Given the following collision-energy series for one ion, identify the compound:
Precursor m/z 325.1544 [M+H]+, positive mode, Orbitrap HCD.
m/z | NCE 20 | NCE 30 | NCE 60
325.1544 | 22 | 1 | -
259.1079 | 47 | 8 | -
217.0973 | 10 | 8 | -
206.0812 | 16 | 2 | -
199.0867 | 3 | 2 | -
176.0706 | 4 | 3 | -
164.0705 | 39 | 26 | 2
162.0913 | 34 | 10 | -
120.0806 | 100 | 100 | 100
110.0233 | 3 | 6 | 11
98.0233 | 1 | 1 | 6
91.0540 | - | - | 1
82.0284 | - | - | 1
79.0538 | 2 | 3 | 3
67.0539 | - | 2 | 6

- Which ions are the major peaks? 259.1079 C14H15N2O3+; 164.0705 C9H10NO2+; 162.0913 C10H12NO+; 120.0806 C8H10N+; 110.0233 C5H4NO2+
- Suggest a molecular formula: C19H20N2O3
- Give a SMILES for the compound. C12C=CC(C1)C1C(=O)N(CN(C(C)=O)c3ccc(C)cc3)C(=O)C21
- Which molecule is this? N-[(1,3-dioxo-1,3,3a,4,7,7a-hexahydro-2H-4,7-methanoisoindol-2-yl)methyl]-N-(4-methylphenyl)acetamide
